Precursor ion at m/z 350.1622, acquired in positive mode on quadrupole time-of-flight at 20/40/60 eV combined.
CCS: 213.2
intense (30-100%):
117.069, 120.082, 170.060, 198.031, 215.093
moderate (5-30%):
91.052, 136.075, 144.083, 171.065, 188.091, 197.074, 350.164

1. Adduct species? [M+H]+
2. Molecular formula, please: C19H19N5O2
3. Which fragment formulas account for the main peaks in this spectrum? 215.093 C11H11N4O+, 144.083 C10H10N+, 136.075 C8H10NO+, 120.082 C8H10N+
4. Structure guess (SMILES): Cc1ccccc1C(=O)NC(C)c1ccc(-n2cc(C(N)=O)nn2)cc1
